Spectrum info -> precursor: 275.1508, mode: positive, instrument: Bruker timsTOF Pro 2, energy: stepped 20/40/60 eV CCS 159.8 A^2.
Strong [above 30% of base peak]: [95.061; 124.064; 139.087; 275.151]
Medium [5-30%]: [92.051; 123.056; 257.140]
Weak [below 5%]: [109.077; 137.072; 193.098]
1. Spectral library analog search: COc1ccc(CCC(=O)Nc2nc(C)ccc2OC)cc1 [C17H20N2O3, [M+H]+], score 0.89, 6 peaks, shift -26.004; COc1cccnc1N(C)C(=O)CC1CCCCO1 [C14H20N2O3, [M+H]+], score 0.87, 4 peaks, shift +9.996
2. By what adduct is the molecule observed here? [M+H]+
3. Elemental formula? C14H18N4O2
4. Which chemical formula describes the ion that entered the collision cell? C14H19N4O2+
5. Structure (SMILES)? c1cc(C)nc(NC(=O)CCc2cnn(C)c2)c1OC
